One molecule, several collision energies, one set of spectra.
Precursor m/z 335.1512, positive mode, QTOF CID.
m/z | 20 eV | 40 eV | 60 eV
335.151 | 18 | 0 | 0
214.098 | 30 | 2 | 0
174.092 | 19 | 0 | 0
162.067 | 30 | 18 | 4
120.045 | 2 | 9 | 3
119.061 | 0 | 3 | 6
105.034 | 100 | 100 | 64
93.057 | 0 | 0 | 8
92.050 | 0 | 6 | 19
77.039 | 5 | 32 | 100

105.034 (C7H5O+) is most intense at low collision energy but is overtaken by 77.039 (C6H5+) at high collision energy.
adduct	[M+H]+
fragments	214.098 C12H12N3O+, 174.092 C11H12NO+, 162.067 C8H8N3O+, 105.034 C7H5O+, 92.050 C6H6N+, 77.039 C6H5+
formula	C19H18N4O2
smiles	n1c(C2(NC(=O)c3ccccc3)CCC2)noc1-c1ccc(C)nc1
